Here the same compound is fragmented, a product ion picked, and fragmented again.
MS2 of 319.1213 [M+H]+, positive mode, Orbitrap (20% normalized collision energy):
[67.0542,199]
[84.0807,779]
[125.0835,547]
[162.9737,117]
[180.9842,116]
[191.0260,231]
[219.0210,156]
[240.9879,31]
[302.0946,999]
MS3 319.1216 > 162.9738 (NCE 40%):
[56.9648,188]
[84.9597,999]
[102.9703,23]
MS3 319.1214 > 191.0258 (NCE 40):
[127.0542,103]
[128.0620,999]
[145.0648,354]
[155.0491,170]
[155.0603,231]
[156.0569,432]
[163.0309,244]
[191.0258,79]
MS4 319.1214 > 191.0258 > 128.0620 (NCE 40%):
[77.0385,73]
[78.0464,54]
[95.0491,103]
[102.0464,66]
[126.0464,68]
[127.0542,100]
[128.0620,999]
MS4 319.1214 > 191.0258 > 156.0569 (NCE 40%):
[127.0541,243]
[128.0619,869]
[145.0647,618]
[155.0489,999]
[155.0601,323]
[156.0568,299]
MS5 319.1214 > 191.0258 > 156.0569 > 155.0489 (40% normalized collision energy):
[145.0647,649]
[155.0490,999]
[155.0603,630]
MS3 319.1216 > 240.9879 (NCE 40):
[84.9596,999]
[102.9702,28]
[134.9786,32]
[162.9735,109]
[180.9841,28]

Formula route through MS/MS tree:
C17H20ClN2O2+ -(C6H12N2O)-> C11H8ClO+ -(CClO)-> C10H8+
C17H20ClN2O2+ -(C6H12N2O)-> C11H8ClO+ -(Cl)-> C11H8O+ -(H)-> C11H7O+
Question: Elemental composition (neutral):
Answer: C17H19ClN2O2
Question: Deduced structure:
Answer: NC(CNC(=O)COc1ccc(Cl)c2ccccc12)C1CC1
